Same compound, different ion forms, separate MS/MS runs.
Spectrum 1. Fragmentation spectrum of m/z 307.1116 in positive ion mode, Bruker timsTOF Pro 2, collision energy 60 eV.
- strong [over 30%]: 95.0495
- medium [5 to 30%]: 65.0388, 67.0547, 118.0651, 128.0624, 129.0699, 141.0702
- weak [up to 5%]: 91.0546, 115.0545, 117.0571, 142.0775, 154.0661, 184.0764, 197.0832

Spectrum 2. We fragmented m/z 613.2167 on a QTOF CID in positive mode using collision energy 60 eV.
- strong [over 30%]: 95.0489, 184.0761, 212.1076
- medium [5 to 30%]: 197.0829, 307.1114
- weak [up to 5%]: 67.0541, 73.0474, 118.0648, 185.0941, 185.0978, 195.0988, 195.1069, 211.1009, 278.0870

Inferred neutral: 306.1043 from 307.1116 as [M+H]+, 306.1047 from 613.2167 as [2M+H]+
{"formula": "C15H18N2O3S", "fragments": "from the [2M+H]+ precursor, 307.1114 C15H19N2O3S+, 212.1076 C14H14NO+, 184.0761 C12H10NO+, 95.0489 C6H7O+", "smiles": "CNS(=O)(=O)c1ccc2c(c1)N(C(=O)C1=CCCC1)CC2"}
